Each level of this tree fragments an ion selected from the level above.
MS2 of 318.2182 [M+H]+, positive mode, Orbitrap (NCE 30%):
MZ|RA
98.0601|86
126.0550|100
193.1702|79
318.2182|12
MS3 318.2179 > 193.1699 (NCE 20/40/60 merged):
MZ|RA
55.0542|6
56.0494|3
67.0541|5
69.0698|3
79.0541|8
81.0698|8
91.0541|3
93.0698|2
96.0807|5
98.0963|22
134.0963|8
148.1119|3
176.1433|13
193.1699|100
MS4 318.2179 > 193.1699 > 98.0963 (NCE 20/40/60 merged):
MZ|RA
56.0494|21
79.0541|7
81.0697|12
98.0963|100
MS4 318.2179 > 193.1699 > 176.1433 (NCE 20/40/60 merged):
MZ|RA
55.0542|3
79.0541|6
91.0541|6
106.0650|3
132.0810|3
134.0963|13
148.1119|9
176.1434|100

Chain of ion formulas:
C18H28N3O2+ -(C6H7NO2)-> C12H21N2+ -(C6H9N)-> C6H12N+
C18H28N3O2+ -(C6H7NO2)-> C12H21N2+ -(H3N)-> C12H18N+
formula	C18H27N3O2
smiles	O=C1CCCN1CC(=O)N1N=C2CCCCC2C12CCCCC2
